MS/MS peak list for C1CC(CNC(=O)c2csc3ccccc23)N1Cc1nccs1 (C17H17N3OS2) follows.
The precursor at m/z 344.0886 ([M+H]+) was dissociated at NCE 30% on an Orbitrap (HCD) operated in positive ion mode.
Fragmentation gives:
82.0650 10 C5H8N+
98.0058 33 C4H4NS+
100.0755 2 C5H10NO+
127.0323 100 C5H7N2S+
161.0055 31 C9H5OS+
167.0638 14 C8H11N2S+
218.0636 3 C12H12NOS+
230.0636 11 C13H12NOS+
